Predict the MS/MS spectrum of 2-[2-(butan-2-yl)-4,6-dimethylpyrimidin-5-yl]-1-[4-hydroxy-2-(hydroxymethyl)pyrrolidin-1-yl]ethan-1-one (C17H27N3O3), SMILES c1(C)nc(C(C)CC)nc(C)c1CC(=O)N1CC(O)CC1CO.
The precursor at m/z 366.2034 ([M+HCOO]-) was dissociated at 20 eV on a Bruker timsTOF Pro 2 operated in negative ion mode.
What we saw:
<x>320.1978 203.1196 177.1398 366.2072 302.1889</x>
<intensity>100 34 15 5 3</intensity>
<label>"C17H26N3O3-" "C12H15N2O-" "C11H17N2-" "" "C17H24N3O2-"</label>
CCS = 197.7
